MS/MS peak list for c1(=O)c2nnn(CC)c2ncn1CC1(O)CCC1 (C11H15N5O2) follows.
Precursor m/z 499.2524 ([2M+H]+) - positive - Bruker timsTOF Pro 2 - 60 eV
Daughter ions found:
166.0727 100.0 [C6H8N5O+]
138.0411 42.7 [C4H4N5O+]
110.0348 27.9
232.1197 23.2 [C11H14N5O+]
250.1317 17.7 [C11H16N5O2+]
176.0816 7.4
